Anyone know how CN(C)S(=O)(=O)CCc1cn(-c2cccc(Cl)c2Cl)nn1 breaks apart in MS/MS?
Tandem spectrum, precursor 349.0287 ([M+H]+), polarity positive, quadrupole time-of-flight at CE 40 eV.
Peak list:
high, > 30 %:
171.9721; 177.0345; 182.9768
mid, 5–30 %:
142.0656; 144.9613 [C6H3Cl2+]; 172.9709; 175.0190; 176.0259; 176.0714; 209.9881; 210.9946; 212.0029
low, ≤ 5 %:
106.0658; 140.0498; 141.0572; 149.0158; 197.9872; 226.9902; 227.9976
CCS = 175.2
